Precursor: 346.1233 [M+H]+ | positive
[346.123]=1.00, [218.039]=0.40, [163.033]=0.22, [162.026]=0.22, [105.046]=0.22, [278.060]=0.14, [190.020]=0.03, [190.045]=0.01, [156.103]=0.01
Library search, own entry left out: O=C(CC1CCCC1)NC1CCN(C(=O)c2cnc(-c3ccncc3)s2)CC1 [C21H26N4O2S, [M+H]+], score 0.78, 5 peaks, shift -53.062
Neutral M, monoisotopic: 345.1147
Assigned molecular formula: C17H19N3O3S
Label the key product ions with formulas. 218.039 C10H8N3OS+; 163.033 C8H7N2S+; 162.026 C8H6N2S+
Please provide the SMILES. C1CCC(N(CC(=O)OC)C(=O)c2cnc(-c3ccncc3)s2)C1
MS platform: Bruker timsTOF Pro 2
CE: 20/40/60 eV combined
CCS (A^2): 191.2
